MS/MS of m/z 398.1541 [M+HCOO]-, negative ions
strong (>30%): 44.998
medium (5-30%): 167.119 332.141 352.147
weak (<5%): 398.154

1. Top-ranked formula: C17H21F2N3O3
2. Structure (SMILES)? O=C(NC1CC1)C1CCCN(C(=O)c2cccnc2OCC(F)F)C1
3. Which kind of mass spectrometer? Orbitrap ID-X, MSn scans merged into one pseudo-MS2
4. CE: NCE 15/20/40/60 merged
